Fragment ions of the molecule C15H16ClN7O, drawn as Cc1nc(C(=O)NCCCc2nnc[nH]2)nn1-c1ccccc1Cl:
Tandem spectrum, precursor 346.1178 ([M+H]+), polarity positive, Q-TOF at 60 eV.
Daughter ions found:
m/z	int	annotation
68.0498	40	C4H6N+
82.0404	350	C3H4N3+
83.0612	33
99.0002	301
110.0723	1000	C5H8N3+
111.0005	214	C6H4Cl+
115.0296	39
139.0066	53
151.0067	563
152.0264	35
179.0014	36
220.0275	164	C10H7ClN3O+
